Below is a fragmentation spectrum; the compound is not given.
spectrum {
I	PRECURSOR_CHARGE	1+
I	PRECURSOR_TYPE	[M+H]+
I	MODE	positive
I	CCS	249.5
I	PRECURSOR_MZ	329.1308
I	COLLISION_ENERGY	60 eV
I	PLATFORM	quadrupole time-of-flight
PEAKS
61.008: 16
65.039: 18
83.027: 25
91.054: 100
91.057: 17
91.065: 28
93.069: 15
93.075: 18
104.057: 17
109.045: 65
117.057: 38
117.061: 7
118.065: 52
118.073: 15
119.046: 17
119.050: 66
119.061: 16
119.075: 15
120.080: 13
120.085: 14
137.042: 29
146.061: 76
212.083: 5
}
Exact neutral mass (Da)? 328.1223. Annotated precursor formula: C18H18FN2O3+. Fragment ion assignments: 146.061 C9H8NO+, 137.042 C8H6FO+, 119.050 C8H7O+, 118.065 C8H8N+, 117.057 C8H7N+, 109.045 C7H6F+, 93.069 C7H9+, 91.054 C7H7+. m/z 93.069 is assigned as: C7H9+. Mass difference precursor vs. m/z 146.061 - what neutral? C9H10FNO2. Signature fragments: 109.045 = fluorobenzyl, 91.054 = benzyl/tropylium. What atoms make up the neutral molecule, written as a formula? C18H17FN2O3. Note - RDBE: 11. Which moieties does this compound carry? urea; benzene ring; aryl fluoride. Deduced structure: C1c2ccccc2CN1C(=O)NCc1cc(F)cc2c1OCOC2.
